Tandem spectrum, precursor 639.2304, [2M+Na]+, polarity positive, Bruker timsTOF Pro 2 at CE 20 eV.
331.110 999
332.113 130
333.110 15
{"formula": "C15H20N2O3S", "precursor_ion": "C30H40N4NaO6S2+"}
